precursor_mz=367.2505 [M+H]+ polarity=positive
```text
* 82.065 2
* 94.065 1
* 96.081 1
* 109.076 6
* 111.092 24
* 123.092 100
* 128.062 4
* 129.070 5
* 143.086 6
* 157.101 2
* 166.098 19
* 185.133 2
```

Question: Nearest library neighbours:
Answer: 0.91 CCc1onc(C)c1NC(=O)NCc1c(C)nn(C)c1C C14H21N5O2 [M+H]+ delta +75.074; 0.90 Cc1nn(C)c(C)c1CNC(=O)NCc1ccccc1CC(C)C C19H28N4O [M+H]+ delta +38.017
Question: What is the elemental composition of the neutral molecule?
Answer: C22H30N4O
Question: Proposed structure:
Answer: Cc1nn(C)c(C)c1CNC(=O)NC1CC2CCC(C)(C)c3cccc1c32
Question: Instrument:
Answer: Bruker timsTOF Pro 2
Question: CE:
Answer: 60 eV
Question: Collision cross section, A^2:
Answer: 198.3
